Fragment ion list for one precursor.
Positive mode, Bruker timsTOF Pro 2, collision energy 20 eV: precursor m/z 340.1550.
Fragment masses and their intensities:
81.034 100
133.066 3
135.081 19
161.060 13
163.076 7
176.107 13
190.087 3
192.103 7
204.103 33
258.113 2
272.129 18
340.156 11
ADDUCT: [M+H]+
NEUTRAL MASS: 339.1471
FRAGMENTS: 204.103 C12H14NO2+; 135.081 C9H11O+; 81.034 C5H5O+
FORMULA: C20H21NO4
NAME: 2-(4-ethylphenoxy)-N,N-bis[(furan-2-yl)methyl]acetamide
SMILES: CCc1ccc(OCC(=O)N(Cc2ccco2)Cc2ccco2)cc1
